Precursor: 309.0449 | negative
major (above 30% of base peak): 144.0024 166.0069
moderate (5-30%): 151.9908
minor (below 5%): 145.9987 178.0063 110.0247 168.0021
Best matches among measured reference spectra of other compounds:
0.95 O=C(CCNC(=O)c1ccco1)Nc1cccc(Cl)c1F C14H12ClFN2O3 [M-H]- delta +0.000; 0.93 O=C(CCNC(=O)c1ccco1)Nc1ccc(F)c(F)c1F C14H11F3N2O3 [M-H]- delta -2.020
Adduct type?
[M-H]-
Which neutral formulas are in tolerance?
C14H12ClFN2O3 (+0.4 ppm), C10H13F3N4S2 (-3.9 ppm), C8H12F5N2O3P (+5.2 ppm), C13H17Cl2FO3 (-5.5 ppm), C9H12F2N4O4S (-8.2 ppm); 81 CHNOPSFCl formulas within 10 ppm
Which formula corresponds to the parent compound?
C14H12ClFN2O3
Assign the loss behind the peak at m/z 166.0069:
C6H6FNO2
Structure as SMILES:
O=C(CCNC(=O)c1ccco1)Nc1ccc(Cl)cc1F
MS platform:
Bruker timsTOF Pro 2
Collision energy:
40 eV
Collision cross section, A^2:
168.3
